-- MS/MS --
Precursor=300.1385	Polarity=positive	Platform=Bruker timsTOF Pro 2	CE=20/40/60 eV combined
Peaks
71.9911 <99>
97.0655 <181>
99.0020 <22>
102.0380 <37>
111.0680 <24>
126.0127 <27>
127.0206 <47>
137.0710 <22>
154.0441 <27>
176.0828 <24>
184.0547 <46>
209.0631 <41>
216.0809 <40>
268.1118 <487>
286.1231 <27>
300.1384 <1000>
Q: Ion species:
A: [M+H]+
Q: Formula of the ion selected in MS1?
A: C13H22N3O3S+
Q: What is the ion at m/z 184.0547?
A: C7H10N3OS+
Q: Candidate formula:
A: C13H21N3O3S
Q: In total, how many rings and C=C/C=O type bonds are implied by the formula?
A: 5
Q: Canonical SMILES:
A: COCc1nsc(N2CC(C)OC3(CCCOC3)C2)n1
Q: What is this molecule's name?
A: 4-[3-(methoxymethyl)-1,2,4-thiadiazol-5-yl]-2-methyl-1,8-dioxa-4-azaspiro[5.5]undecane
